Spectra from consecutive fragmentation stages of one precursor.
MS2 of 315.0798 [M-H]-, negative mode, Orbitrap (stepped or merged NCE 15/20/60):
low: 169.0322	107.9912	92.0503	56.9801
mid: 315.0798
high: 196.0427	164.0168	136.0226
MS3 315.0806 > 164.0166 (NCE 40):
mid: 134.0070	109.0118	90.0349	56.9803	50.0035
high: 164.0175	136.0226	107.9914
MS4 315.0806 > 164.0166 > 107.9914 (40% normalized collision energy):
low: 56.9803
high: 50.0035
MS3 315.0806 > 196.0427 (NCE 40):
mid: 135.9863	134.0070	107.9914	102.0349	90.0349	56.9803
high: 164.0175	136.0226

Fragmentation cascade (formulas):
C16H15N2O3S- -(C8H9NO2)-> C8H6NOS- -(C3H4O)-> C5H2NS-
C16H15N2O3S- -(C7H5NO)-> C9H10NO2S-
formula: C16H16N2O3S
name: methyl 2-[(phenylcarbamoyl)amino]-5,6-dihydro-4H-cyclopenta[b]thiophene-3-carboxylate
smiles: COC(=O)c1c(NC(=O)Nc2ccccc2)sc2c1CCC2
